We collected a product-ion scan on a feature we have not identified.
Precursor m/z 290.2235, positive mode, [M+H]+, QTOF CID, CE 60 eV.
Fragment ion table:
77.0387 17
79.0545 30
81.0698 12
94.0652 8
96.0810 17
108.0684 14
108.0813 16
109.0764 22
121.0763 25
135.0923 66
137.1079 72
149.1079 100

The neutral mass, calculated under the [M+H]+ assumption, is 290.2235 - 1.0073 = 289.2162 Da.
The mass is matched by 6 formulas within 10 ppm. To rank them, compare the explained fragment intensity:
C17H27N3O +2.8 ppm, 100%
C10H24FN9 +8.1 ppm, 48%
C14H28FN3O2 -1.1 ppm, 7%
C15H32NO2P -2.9 ppm, 7%
C14H31N3OS -8.9 ppm, 7%
Fragment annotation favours C17H27N3O, with a +2.8 ppm error and RDBE of 6.
Top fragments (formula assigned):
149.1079 C9H13N2+, loss of C8H15NO
137.1079 C8H13N2+, loss of C9H15NO
135.0923 C8H11N2+, loss of C9H17NO
121.0763 C7H9N2+, loss of C10H19NO
79.0545 C6H7+, loss of C11H21N3O
For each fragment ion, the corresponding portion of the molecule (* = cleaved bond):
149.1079 *Cn1c(C)nc2c1CCCC2
137.1079 *n1c(C)nc2c1CCCC2
135.0923 *n1c(C)nc2c1CCCC2
121.0763 *c1nc2c(n1*)CCCC2
With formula C17H27N3O, the structure that explains the spectrum is Cc1nc2c(n1CC(=O)NCC1CCCCC1)CCCC2.
